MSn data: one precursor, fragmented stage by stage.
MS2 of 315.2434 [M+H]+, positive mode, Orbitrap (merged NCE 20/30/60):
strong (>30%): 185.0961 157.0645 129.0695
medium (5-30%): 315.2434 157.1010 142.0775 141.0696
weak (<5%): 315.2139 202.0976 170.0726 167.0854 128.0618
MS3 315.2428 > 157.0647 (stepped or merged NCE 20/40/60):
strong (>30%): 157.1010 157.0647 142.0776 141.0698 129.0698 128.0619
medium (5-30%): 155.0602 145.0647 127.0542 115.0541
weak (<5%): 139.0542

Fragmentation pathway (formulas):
C20H31N2O+ -(C9H22N2)-> C11H9O+
Empirical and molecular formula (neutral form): C20H30N2O. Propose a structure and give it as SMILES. CCOc1ccc2ccccc2c1CNCCCN(CC)CC.
